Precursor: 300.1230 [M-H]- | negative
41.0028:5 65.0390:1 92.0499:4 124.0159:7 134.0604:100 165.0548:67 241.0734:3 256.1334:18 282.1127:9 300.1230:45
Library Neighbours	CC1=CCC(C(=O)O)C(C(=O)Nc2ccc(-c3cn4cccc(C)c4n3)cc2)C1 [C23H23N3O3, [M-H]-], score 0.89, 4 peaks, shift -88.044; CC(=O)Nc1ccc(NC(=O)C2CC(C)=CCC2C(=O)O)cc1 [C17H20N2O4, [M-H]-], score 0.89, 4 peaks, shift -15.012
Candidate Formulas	C18H20FNS (+0.8 ppm), C11H24ClNO6 (+3.5 ppm), C17H19NO4 (-3.8 ppm), C15H18F3NO2 (+4.4 ppm); 16 CHNOPSFCl formulas within 5 ppm
Formula	C17H19NO4
Neutral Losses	H2O (water) to 282.1127, CO2 (carbon dioxide) to 256.1334
Rdbe	9
Smiles	CC(=O)c1cccc(NC(=O)C2C3CCC(C3)C2C(=O)O)c1
Instrument	Orbitrap ID-X
Collision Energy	merged NCE 20/30/60
